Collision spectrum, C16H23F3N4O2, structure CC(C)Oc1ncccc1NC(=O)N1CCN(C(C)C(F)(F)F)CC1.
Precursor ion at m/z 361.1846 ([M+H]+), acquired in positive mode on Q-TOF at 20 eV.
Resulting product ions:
above 30% of base peak: 137.035, 183.111
5-30%: 319.139
below 5%: 209.090
Collision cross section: 186.6
